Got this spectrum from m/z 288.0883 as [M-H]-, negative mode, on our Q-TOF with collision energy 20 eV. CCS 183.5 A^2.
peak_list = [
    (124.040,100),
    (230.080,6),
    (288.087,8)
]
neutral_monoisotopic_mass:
289.0950
Determine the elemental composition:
C15H15NO5
Precursor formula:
C15H14NO5-
Fragment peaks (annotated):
124.040 C6H6NO2-
Enter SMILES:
CN(Cc1ccc(OCC(=O)O)cc1)C(=O)c1ccoc1
What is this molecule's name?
2-(4-{[1-(furan-3-yl)-N-methylformamido]methyl}phenoxy)acetic acid
